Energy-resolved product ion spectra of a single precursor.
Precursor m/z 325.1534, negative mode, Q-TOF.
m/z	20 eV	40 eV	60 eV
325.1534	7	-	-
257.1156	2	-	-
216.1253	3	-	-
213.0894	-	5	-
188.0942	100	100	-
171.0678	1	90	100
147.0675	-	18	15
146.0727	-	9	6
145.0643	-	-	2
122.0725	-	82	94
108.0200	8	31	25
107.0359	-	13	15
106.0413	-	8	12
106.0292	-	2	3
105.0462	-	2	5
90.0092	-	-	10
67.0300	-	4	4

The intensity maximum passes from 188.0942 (C9H10N5-) at low energy to 171.0678 (C9H7N4-) at high energy.
{"adduct": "[M-H]-", "fragments": "188.0942 C9H10N5-; 171.0678 C9H7N4-; 122.0725 C6H8N3-; 108.0200 C4H2N3O-; 107.0359 C4H3N4-", "formula": "C15H18N8O", "smiles": "Cc1cc(C)nc(-n2nccc2NC(=O)NCCn2cccn2)n1"}
